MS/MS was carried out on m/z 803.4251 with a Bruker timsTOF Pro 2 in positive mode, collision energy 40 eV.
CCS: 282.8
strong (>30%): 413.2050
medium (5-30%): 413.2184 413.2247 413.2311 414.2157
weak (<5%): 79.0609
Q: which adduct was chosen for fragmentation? [2M+Na]+. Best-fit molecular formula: C22H26N6O. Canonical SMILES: Cc1nc(C(N)=O)nc(N2CCC(NC(C)c3nccc4ccccc34)C2)c1C. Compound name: 4-[(3R)-3-{[1-(isoquinolin-1-yl)ethyl]amino}pyrrolidin-1-yl]-5,6-dimethylpyrimidine-2-carboxamide.
